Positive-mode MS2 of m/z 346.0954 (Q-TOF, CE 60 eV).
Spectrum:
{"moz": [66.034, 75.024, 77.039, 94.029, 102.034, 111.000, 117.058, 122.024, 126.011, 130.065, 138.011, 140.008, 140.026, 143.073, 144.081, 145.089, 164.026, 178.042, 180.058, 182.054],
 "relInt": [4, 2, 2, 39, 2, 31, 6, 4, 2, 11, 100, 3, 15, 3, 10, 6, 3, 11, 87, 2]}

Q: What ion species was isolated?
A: [M+H]+
Q: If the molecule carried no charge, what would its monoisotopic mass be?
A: 345.0880
Q: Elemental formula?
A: C17H16ClN3O3
Q: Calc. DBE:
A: 11
Q: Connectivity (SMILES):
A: O=C(NC1CCCN(c2ccccc2Cl)C1=O)c1cccc(=O)[nH]1
